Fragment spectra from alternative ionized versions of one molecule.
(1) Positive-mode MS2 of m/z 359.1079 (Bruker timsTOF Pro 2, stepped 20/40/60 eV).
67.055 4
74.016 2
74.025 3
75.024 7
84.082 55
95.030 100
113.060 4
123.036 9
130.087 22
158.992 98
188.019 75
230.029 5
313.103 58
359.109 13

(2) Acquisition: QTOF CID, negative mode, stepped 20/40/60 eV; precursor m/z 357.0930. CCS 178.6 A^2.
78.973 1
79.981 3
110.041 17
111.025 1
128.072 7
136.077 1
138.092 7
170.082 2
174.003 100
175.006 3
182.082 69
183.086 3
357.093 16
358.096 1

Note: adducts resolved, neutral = 358.1006 from 359.1079 as [M+H]+; 358.1003 from 357.0930 as [M-H]-.
Formula: C15H19FN2O5S
Fragments: from the [M+H]+ precursor, 313.103 C14H18FN2O3S+, 188.019 C7H7FNO2S+, 158.992 C6H4FO2S+, 95.030 C6H4F+, 84.082 C5H10N+
Smiles: O=C(CCNS(=O)(=O)c1ccc(F)cc1)NC(CC1CC1)C(=O)O
